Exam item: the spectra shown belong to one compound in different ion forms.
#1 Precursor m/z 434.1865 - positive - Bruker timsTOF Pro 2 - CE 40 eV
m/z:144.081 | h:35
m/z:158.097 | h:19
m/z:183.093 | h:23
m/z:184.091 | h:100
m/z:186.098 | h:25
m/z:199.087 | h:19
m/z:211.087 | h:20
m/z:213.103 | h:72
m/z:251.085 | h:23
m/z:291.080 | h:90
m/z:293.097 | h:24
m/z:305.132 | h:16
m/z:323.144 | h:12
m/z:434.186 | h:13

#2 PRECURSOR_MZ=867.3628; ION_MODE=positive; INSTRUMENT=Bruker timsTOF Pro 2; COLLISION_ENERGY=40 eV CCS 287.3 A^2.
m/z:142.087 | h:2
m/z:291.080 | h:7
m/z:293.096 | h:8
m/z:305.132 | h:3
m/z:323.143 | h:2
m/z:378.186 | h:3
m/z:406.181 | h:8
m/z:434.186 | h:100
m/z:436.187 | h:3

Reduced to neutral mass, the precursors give 433.1792 from 434.1865 as [M+H]+, 433.1778 from 867.3628 as [2M+H]+.
What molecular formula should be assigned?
C20H27N5O4S
What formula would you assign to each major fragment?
from the [2M+H]+ precursor, 434.186 C20H28N5O4S+
Identify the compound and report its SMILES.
Cc1c(C(=O)N2CC(C)OC(C)C2)nnn1-c1cccc2c1CCN(S(C)(=O)=O)C2
